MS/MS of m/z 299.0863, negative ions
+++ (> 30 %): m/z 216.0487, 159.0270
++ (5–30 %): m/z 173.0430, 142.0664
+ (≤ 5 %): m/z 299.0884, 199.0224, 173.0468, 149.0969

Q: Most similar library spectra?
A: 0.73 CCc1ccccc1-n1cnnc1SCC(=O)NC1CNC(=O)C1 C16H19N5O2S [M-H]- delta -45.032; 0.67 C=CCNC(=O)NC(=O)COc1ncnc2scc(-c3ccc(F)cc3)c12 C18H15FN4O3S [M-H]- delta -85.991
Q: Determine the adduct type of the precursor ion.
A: [M-H]-
Q: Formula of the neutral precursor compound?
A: C16H16N2O2S
Q: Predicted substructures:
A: amide; imide; urea; thioether; benzene ring
Q: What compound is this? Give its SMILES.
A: C=CCNC(=O)NC(=O)CSc1ccc2ccccc2c1
Q: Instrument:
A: Bruker timsTOF Pro 2
Q: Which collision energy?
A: stepped 20/40/60 eV
Q: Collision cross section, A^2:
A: 175.5
